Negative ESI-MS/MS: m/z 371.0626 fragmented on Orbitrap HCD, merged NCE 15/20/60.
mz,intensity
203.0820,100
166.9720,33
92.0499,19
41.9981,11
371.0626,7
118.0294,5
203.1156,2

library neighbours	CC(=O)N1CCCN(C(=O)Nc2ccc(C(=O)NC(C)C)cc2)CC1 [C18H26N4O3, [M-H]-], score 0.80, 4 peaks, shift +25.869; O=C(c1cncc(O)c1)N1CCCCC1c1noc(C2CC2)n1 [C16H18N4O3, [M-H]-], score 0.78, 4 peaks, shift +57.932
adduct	[M-H]-
candidate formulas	C19H17ClN2O2S (-0.1 ppm), C9H14F6N4O3S (+2.1 ppm), C13H19Cl2F5O2 (+4.4 ppm), C15H10F2N8S (-5.0 ppm); 84 CHNOPSFCl formulas within 5 ppm
formula	C19H17ClN2O2S
diagnostic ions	41.9981 = cyanate
rdbe	12
name	3-chloro-N-{3-[(isopropylamino)carbonyl]phenyl}-1-benzothiophene-2-carboxamide
smiles	CC(C)NC(=O)c1cccc(NC(=O)c2sc3ccccc3c2Cl)c1
